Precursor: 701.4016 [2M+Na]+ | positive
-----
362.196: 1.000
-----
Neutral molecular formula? C19H25N5O
Major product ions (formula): 362.196 C19H25N5NaO+
Which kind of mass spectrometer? Bruker timsTOF Pro 2
CE: 40 eV
Collision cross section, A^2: 276.8
